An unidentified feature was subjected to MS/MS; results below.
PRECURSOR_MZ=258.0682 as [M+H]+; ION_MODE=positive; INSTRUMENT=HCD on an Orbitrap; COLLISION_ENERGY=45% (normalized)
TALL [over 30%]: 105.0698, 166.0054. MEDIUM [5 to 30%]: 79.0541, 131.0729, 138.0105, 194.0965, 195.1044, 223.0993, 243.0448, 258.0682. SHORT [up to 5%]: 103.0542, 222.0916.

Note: [M+H]+ assumed; M = 258.0682 - 1.0073 = 257.0609 Da.
Neutral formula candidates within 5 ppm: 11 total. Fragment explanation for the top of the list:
C15H12ClNO +0.7 ppm, 100%
C14H12NO2P +1.4 ppm, 89%
C5H10ClF2N7O +2.3 ppm, 100%
C11H13FNO3P -3.1 ppm, 75%
Equal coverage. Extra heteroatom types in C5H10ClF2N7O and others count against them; C15H12ClNO stands (+0.7 ppm, RDBE 10).
Formulas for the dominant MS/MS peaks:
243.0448 C14H10ClNO+, loss of a methyl radical (CH3)
223.0993 C15H13NO+, loss of a chlorine radical (Cl)
194.0965 C14H12N+, loss of CHClO
166.0054 C8H5ClNO+, loss of C7H8
138.0105 C7H5ClN+, loss of C8H8O
131.0729 C9H9N+, loss of C6H4ClO
79.0541 C6H7+, loss of C9H6ClNO
Fragment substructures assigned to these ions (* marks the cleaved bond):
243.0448 *c1ccc(C2=Nc3ccc(Cl)cc3OC2)cc1
223.0993 *c1ccc2c(c1)OCC(c1ccc(C)cc1)=N2
166.0054 *C1=Nc2ccc(Cl)cc2OC1
131.0729 *CC(=N*)c1ccc(C)cc1
Result: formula C15H12ClNO, SMILES Cc1ccc(C2=Nc3ccc(Cl)cc3OC2)cc1
Be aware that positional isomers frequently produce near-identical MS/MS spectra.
